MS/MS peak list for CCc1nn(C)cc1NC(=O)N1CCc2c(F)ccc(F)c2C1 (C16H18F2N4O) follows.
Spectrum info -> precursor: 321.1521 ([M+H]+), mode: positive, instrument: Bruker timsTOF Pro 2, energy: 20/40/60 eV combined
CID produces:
Mass         I            annotation
81.045       2
109.076      2            C6H9N2+
124.051      12           C5H6N3O+
137.059      3            C6H7N3O+
152.082      100          C7H10N3O+
170.078      7            C9H10F2N+
321.152      20           C16H19F2N4O+
